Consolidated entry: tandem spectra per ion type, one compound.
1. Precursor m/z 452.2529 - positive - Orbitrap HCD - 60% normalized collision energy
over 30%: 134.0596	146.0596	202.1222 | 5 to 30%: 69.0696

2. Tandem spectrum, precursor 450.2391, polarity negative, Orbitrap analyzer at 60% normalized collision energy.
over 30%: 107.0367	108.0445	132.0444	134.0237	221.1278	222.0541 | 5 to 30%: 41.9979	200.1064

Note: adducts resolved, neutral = 451.2456 from 452.2529 as [M+H]+, 451.2464 from 450.2391 as [M-H]-.
Formula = C26H33N3O4
Fragments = from the [M+H]+ precursor, 202.1222 C13H16NO+; 146.0596 C9H8NO+; 134.0596 C8H8NO+; 69.0696 C5H9+
Smiles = CCC(C)C(C(=O)Nc1cccc(OCCN2CCOCC2)c1)N1Cc2ccccc2C1=O
